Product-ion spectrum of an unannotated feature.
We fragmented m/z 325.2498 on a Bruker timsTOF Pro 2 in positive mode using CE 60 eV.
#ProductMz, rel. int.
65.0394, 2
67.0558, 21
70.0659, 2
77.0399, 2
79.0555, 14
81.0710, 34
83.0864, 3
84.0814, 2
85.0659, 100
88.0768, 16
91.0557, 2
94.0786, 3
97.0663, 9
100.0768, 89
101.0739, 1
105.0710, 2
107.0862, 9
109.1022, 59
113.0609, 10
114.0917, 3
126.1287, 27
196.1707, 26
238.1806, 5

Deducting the [M+H]+ adduct from the precursor gives 325.2498 - 1.0073 = 324.2425 Da.
13 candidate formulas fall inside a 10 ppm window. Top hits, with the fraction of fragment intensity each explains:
C18H32N2O3 +3.8 ppm, 100%
C12H33N6O2P +7.0 ppm, 56%
C13H30F2N6O -7.4 ppm, 59%
C11H29FN8O2 +8.6 ppm, 67%
C23H32O -8.6 ppm, 59%
best_formula=C18H32N2O3 ppm_error=+3.8 rdbe=4
Explaining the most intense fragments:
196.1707 C12H22NO+, loss of C6H11NO2
126.1287 C8H16N+, loss of C10H17NO3
109.1022 C8H13+, loss of C10H20N2O3
100.0768 C5H10NO+, loss of C13H23NO2; methylene-morpholinium
88.0768 C4H10NO+, loss of C14H23NO2
85.0659 C5H9O+, loss of C13H24N2O2
81.0710 C6H9+, loss of C12H24N2O3
79.0555 C6H7+, loss of C12H26N2O3
67.0558 C5H7+, loss of C13H26N2O3
Substructures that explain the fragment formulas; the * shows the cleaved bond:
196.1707 *CC1(CN2CCOCC2)CCCCC1
126.1287 *CC1(CN*)CCCCC1
109.1022 *CC1(C*)CCCCC1
100.0768 *CN1CCOCC1
Compound: C1(C(=O)NCC2(CN3CCOCC3)CCCCC2)CCOCC1; Formula: C18H32N2O3
